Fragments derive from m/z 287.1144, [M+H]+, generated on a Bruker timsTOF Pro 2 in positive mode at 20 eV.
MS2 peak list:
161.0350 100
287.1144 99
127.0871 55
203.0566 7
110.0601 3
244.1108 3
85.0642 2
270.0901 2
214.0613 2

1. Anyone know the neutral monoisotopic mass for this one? 286.1066
2. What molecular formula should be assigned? C14H14N4O3
3. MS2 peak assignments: 203.0566 C9H7N4O2+; 127.0871 C6H11N2O+
4. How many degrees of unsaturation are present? 10
5. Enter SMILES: O=c1[nH]c2cccc(-c3nc(C4CCCOC4)no3)c2[nH]1
